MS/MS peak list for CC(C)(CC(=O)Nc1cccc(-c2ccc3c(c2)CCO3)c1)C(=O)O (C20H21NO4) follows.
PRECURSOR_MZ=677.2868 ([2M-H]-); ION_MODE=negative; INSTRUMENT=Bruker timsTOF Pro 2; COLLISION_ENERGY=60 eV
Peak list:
strong (>30%): 127.041 [C6H7O3-] 210.093 [C14H12NO-] 294.151 [C19H20NO2-] 320.131 [C20H18NO3-] 338.141 [C20H20NO4-]
weak (<5%): 83.049 [C5H7O-]
